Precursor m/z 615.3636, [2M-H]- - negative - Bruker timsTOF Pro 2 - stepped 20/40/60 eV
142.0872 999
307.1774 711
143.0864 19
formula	C15H24N4O3
fragments	307.1774 C15H23N4O3-, 142.0872 C7H12NO2-
smiles	CCc1nn(C)cc1CNC(=O)N1CC(C)CC(C(=O)O)C1
name	1-{[(3-ethyl-1-methyl-1H-pyrazol-4-yl)methyl]carbamoyl}-5-methylpiperidine-3-carboxylic acid
